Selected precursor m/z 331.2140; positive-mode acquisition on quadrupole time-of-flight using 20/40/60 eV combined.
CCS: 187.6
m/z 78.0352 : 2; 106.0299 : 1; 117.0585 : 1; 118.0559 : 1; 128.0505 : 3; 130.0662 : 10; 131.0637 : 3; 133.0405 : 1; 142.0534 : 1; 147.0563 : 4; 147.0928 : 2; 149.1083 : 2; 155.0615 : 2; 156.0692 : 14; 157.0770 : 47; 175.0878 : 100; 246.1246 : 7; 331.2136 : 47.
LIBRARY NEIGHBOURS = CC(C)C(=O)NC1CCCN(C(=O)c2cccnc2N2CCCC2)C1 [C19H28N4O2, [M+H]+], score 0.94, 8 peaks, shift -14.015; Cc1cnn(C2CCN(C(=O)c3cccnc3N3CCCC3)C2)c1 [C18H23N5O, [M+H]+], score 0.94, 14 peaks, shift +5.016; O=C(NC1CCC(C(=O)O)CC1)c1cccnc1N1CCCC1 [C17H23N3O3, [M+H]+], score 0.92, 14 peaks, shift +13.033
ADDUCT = [M+H]+
CANDIDATE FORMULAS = C18H26N4O2 (+3.5 ppm), C15H30ClF3N2 (+5.3 ppm), C13H24F2N8 (-7.5 ppm); 19 CHNOPSFCl formulas within 10 ppm
FORMULA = C18H26N4O2
SMILES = O=C(NCCC(=O)N1CCCCC1)c1cccnc1N1CCCC1
